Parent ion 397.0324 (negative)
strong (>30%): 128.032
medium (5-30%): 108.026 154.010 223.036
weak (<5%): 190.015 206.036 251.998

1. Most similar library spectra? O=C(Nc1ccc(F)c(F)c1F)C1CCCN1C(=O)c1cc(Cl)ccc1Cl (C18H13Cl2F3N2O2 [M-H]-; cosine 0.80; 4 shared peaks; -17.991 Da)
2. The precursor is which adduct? [M-H]-
3. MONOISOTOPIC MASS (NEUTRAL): 398.0400
4. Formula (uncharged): C18H14Cl2F2N2O2
5. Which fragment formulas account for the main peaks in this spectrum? 251.998 C12H8Cl2NO-, 154.010 C7H2F2NO-, 128.032 C6H4F2N-, 108.026 C6H3FN-
6. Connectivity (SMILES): O=C(Nc1cc(F)ccc1F)C1CCCN1C(=O)c1cc(Cl)ccc1Cl
7. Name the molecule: 1-(2,5-dichlorobenzoyl)-N-(2,5-difluorophenyl)pyrrolidine-2-carboxamide
8. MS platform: Bruker timsTOF Pro 2
9. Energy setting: 40 eV
10. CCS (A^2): 181.9
